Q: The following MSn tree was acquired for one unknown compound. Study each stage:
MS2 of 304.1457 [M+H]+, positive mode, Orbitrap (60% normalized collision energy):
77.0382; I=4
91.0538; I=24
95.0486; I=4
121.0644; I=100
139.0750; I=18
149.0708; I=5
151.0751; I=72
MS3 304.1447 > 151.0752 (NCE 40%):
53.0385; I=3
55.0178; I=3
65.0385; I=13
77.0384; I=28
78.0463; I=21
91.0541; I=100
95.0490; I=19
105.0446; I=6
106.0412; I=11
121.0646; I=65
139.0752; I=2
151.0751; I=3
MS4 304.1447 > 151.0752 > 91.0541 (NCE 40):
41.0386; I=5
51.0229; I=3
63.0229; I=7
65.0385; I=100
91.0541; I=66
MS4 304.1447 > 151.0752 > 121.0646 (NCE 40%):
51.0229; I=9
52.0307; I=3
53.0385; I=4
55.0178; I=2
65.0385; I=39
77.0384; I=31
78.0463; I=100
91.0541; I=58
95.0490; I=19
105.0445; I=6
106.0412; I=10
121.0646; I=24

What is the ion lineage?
C16H19FN3O2+ -(C7H8FN3)-> C9H11O2+ -(C2H4O2)-> C7H7+
C16H19FN3O2+ -(C7H8FN3)-> C9H11O2+ -(CH2O)-> C8H9O+
{"formula": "C16H18FN3O2", "smiles": "C1(c2ncnc(NCc3ccc(OC)cc3OC)c2F)CC1"}
